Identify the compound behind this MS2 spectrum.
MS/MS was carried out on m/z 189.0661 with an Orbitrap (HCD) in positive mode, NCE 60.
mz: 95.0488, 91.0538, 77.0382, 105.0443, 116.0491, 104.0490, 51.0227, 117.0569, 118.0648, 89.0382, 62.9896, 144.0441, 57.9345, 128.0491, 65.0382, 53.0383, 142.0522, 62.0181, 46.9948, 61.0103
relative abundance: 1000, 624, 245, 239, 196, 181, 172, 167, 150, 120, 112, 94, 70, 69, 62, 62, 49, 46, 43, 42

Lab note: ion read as [M+H]+, so M = 189.0661 - 1.0073 = 188.0588 Da.
Mass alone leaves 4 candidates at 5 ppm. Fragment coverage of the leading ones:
C10H8N2O2 +1.3 ppm, 92%
C5H11F3N2S -3.6 ppm, 3%
C7H12ClF3 +4.6 ppm, 0%
C7H9FN2O3 -4.8 ppm, 58%
The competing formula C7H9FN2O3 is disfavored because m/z 128.0491, explained by C10H8N2O2 as C9H6N+, is not a subformula ion of it.
Fragment-based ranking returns C10H8N2O2; error = +1.3 ppm, RDBE = 8.
The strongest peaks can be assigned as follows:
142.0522 C9H6N2+, loss of CH3O2
128.0491 C9H6N+, loss of CH3NO2
77.0382 C6H5+, loss of C4H4N2O2; phenyl
Compound: O=C(O)c1cnn(-c2ccccc2)c1; Formula: C10H8N2O2
Ontology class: Azoles
